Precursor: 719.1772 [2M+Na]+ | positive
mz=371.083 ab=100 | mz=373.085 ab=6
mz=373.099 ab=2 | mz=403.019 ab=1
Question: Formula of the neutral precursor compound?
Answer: C17H17FN2O3S
Question: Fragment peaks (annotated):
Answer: 371.083 C17H17FN2NaO3S+
Question: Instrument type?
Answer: Bruker timsTOF Pro 2
Question: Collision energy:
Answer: 40 eV
Question: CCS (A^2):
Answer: 250.4
